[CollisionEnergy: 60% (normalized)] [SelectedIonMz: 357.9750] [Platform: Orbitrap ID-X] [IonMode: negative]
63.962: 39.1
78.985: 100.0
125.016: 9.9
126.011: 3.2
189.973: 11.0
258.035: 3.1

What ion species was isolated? [M+Cl]-. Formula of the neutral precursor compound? C11H14ClNO4S2. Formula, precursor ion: C11H14Cl2NO4S2-. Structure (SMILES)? CC1(NS(=O)(=O)c2ccc(Cl)cc2)CCS(=O)(=O)C1.
